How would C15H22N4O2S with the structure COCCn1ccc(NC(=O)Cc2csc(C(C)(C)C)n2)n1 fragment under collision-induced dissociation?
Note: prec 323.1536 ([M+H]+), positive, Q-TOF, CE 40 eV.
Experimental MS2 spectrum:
70.9959(32),
83.0611(22) = C4H7N2+,
84.0565(29) = C3H6N3+,
98.0064(413) = C4H4NS+,
110.0717(365) = C5H8N3+,
112.0222(43),
142.0980(523) = C6H12N3O+,
154.0691(999) = C8H12NS+,
182.0640(248) = C9H12NOS+
Collision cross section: 177.5
